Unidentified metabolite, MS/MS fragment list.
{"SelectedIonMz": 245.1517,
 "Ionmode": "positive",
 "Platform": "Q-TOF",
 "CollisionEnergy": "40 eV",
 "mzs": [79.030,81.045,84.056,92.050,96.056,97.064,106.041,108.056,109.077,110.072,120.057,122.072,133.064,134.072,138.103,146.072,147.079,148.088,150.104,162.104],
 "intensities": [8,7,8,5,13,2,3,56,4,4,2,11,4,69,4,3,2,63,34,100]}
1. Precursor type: [M+H]+
2. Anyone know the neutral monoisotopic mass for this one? 244.1436
3. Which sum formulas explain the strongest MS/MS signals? 162.104 C9H12N3+; 150.104 C8H12N3+; 148.088 C8H10N3+; 134.072 C7H8N3+; 122.072 C6H8N3+; 108.056 C5H6N3+; 96.056 C4H6N3+; 84.056 C3H6N3+
4. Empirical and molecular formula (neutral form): C12H16N6
5. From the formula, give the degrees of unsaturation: 8
6. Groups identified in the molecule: aniline nitrogen, piperidine, pyrimidine
7. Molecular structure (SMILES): Cc1nc(C2CCCCN2c2ncccn2)n[nH]1
8. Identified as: 2-[2-(5-methyl-1H-1,2,4-triazol-3-yl)piperidin-1-yl]pyrimidine
